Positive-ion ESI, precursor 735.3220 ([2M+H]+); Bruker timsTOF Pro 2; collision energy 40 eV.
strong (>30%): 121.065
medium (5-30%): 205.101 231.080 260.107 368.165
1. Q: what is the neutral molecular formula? C17H25N3O4S
2. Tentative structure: COc1ccc(CNC(=O)N2CCC(S(=O)(=O)N3CCCC3)C2)cc1
